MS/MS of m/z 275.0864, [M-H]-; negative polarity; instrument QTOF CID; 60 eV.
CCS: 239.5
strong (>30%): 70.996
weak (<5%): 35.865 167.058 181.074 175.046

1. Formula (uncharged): C14H16N2O2S
2. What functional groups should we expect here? carboxylic acid; secondary amine; benzene ring; thiazole
3. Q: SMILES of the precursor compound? c1(C)nc(CNC(C)(C(=O)O)c2ccccc2)cs1
